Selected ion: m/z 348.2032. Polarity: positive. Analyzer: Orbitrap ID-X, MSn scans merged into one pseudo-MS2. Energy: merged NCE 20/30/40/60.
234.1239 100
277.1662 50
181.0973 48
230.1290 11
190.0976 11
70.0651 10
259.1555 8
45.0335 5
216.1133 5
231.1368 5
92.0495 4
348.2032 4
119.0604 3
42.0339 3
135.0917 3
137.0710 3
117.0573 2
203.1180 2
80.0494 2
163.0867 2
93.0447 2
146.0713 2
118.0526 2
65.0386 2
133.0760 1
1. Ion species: [M+H]+
2. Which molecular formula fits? C17H25N5O3
3. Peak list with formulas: 277.1662 C14H21N4O2+, 234.1239 C12H16N3O2+, 230.1290 C13H16N3O+, 190.0976 C10H12N3O+, 70.0651 C4H8N+
4. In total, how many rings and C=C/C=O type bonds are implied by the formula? 8
5. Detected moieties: amide, urea, pyridine, piperazine, morpholine
6. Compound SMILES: C1CN(C(=O)c2cc(N3CCOCC3)ccn2)CCN1C(=O)NCC
